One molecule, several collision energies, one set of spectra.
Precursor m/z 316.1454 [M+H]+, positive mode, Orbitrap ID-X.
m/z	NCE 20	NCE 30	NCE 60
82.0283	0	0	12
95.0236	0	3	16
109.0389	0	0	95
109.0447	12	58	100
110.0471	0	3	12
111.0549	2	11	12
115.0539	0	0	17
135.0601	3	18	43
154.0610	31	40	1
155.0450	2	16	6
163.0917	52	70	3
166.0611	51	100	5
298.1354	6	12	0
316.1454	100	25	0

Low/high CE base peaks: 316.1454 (C17H19FN3O2+) / 109.0447 (C7H6F+).
Question: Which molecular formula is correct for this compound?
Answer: C17H18FN3O2
Question: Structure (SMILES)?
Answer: COc1nccc(C(=O)N2CCCC2Cc2cccc(F)c2)n1
